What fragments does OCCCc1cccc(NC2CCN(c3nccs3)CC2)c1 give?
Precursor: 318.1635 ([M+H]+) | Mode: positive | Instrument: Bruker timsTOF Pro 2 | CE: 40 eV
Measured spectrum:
• 113.0172 : 1.00 C4H5N2S+
• 167.0644 : 0.29 C8H11N2S+
• 139.0332 : 0.21 C6H7N2S+
• 86.0064 : 0.03 C3H4NS+
